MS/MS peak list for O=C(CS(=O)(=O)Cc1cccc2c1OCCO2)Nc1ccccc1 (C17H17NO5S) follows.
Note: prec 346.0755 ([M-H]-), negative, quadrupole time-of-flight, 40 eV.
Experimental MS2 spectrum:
m/z 253.016 ; intensité 195 = C11H9O5S- / 197.016 ; intensité 114 = C8H7NO3S- / 189.055 ; intensité 21 / 148.041 ; intensité 43 / 132.045 ; intensité 999 = C8H6NO- / 119.050 ; intensité 846 = C8H7O- / 107.034 ; intensité 27 / 103.957 ; intensité 383 = C2O3S- / 78.985 ; intensité 31 = CH3O2S- / 77.976 ; intensité 29 = CH2O2S- / 64.969 ; intensité 21 = HO2S- / 63.963 ; intensité 34 = O2S-
CCS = 195.6
